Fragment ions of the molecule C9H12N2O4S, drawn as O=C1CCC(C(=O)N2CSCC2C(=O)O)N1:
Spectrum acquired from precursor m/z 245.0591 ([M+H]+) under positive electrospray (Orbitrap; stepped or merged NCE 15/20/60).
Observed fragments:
61.010 (15) [C2H5S+]
84.044 (86) [C4H6NO+]
88.021 (57) [C3H6NS+]
134.027 (100) [C4H8NO2S+]
227.049 (22) [C9H11N2O3S+]
245.059 (25) [C9H13N2O4S+]
